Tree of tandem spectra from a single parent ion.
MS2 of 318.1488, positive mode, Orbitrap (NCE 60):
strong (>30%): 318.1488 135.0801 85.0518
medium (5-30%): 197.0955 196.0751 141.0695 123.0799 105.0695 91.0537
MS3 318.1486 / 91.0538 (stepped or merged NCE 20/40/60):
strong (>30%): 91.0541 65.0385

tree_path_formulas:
C18H21FNO3+, minus C11H14FNO3 gives C7H7+
Fragmented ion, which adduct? [M+H]+
Chemical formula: C18H20FNO3
Annotated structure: Cc1cc(C)cc(OCC(=O)NCCOc2ccc(F)cc2)c1
